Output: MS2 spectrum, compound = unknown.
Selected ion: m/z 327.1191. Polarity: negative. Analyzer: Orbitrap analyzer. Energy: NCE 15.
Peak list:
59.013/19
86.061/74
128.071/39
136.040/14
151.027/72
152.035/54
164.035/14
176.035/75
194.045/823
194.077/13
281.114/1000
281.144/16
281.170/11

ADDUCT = [M+HCOO]-
FORMULA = C13H18N2O5
SMILES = C(O)C(NC(=O)C(C)C)C(O)c1ccc([N+](=O)[O-])cc1
NAME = Corynecin III
